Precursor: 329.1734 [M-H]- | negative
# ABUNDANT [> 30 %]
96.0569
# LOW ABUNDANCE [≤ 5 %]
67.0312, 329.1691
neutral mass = 330.1804
formula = C16H22N6O2
fragments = 96.0569 C4H6N3-, 67.0312 C3H3N2-
smiles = CC1CN(c2ccc(CNC(=O)NCc3cc[nH]n3)cn2)CCO1
instrument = Bruker timsTOF Pro 2
collision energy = 20/40/60 eV combined
ccs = 187.5
